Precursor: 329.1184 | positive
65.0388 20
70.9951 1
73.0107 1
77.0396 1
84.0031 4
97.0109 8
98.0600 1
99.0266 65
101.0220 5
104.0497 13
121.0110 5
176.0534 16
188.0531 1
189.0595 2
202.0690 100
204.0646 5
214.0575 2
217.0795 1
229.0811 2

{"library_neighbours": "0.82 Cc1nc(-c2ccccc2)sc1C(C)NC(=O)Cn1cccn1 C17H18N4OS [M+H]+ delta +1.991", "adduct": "[M+H]+", "candidate_formulas": "C13H25ClO5S (0.0 ppm), C15H16N6OS (+1.5 ppm), C12H17FN6O2S (-2.0 ppm), C13H21N4O2PS (-3.5 ppm), C13H19F3O6 (-6.9 ppm); 65 CHNOPSFCl formulas within 10 ppm", "formula": "C15H16N6OS", "smiles": "Cc1nc(-c2ccccc2)sc1C(C)NC(=O)Cn1cnnn1", "instrument": "Bruker timsTOF Pro 2", "collision_energy": "40 eV", "ccs": "172.5"}
